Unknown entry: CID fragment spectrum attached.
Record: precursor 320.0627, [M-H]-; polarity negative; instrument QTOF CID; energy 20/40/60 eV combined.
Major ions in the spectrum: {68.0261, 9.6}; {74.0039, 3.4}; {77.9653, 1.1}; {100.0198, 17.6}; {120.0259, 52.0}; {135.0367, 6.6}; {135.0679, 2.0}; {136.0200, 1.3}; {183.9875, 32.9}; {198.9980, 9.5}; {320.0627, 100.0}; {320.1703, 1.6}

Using [M-H]-, the arithmetic 320.0627 + 1.0073 gives 321.0700 Da for M.
Mass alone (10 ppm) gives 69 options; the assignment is C13H12FN5O2S, error +1.3 ppm, RDBE 10.
Sub-formulas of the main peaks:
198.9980 C7H4FN2O2S-, loss of C6H7N3
183.9875 C7H3FNO2S-, loss of C6H8N4
120.0259 C7H3FN-, loss of C6H8N4O2S
100.0198 C7H2N-, loss of C6H9FN4O2S
68.0261 C2H2N3-, loss of C11H9FN2O2S
Each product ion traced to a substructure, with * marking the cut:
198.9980 *NS(=O)(=O)c1ccc(F)cc1C#N
183.9875 *S(=O)(=O)c1ccc(F)cc1C#N
120.0259 *c1ccc(F)cc1C#N
100.0198 *c1ccc(*)c(C#N)c1
The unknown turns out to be 2-cyano-4-fluoro-N-{5H,6H,7H,8H-[1,2,4]triazolo[1,5-a]pyridin-8-yl}benzene-1-sulfonamide; its formula is C13H12FN5O2S and its SMILES is N#Cc1cc(F)ccc1S(=O)(=O)NC1CCCn2ncnc21.
